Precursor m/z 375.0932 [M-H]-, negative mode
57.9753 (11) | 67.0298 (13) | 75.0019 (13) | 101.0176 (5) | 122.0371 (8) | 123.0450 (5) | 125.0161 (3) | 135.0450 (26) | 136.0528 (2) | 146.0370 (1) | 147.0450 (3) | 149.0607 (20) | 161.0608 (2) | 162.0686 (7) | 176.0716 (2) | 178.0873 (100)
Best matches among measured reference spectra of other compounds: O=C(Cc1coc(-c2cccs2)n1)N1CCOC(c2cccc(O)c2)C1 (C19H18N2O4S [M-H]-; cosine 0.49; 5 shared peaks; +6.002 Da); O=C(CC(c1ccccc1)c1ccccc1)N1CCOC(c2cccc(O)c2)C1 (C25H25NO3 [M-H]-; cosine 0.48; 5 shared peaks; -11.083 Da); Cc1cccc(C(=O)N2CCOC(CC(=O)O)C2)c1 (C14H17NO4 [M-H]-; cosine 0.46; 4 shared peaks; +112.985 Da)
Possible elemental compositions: C15H19F3N4S2 (+0.4 ppm), C19H21ClN2O2S (-2.0 ppm), C16H24O6S2 (-2.5 ppm), C12H12F4N8O2 (-3.9 ppm); 72 CHNOPSFCl formulas within 5 ppm
Anyone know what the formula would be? C19H21ClN2O2S
Annotate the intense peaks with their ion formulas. 178.0873 C10H12NO2-; 149.0607 C9H9O2-; 135.0450 C8H7O2-
Sum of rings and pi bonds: 10
Chemical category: Organoheterocyclic compounds > Benzazepines
Proposed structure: Oc1cc2c(cc1O)CN(C(=S)NCCc1ccc(Cl)cc1)CCC2
Chemical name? TO0A0464
Instrument: Orbitrap ID-X
Which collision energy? NCE 60
